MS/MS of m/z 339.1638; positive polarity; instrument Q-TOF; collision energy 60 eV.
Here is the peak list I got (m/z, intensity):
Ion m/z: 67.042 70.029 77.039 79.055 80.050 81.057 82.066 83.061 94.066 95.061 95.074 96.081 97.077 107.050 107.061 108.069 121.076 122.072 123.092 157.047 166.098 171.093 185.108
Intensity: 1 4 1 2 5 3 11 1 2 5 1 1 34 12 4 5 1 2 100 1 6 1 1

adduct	[M+H]+
formula	C16H20F2N4O2
smiles	Cc1nn(C)cc1C(C)NC(=O)NCc1ccc(OC(F)F)cc1
